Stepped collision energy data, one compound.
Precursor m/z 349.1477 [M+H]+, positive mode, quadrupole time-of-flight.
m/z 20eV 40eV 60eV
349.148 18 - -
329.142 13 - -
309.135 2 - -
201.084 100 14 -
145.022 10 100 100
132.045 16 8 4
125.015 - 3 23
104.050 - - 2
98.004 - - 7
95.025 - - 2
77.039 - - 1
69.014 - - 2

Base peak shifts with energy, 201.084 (C9H11F2N2O+) first, then 145.022 (C5H3F2N2O+) at the top of the ramp.
{"fragments": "329.142 C17H18FN4O2+; 201.084 C9H11F2N2O+; 145.022 C5H3F2N2O+", "formula": "C17H18F2N4O2", "smiles": "c1ccc2oc(CNC(=O)c3cnn(CC(C)C)c3C(F)F)nc2c1"}
